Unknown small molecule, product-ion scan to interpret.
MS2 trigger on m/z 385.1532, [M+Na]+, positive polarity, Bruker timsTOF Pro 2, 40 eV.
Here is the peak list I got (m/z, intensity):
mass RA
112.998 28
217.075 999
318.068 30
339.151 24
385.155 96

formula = C19H23FN2O4
groups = carboxylic acid, amide, lactam, benzene ring, aryl fluoride
smiles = O=C(CC1(C(=O)O)CCCCC1)Nc1cc(N2CCCC2=O)ccc1F
